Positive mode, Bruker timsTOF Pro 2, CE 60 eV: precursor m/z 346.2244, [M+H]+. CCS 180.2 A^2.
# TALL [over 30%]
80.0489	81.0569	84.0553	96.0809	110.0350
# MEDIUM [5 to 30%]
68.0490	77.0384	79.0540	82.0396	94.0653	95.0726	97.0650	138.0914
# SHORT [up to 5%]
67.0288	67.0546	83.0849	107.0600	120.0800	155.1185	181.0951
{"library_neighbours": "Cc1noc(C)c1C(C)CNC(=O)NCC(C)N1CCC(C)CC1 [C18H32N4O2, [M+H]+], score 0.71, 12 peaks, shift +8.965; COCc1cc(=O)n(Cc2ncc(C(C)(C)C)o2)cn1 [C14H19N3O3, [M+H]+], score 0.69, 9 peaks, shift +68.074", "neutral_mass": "345.2165", "formula": "C18H27N5O2", "groups": "urea, pyrazole", "name": "1-(1-cyclohexyl-1H-pyrazol-5-yl)-3-[1-(3,5-dimethyl-1,2-oxazol-4-yl)propan-2-yl]urea", "smiles": "Cc1noc(C)c1CC(C)NC(=O)Nc1ccnn1C1CCCCC1"}
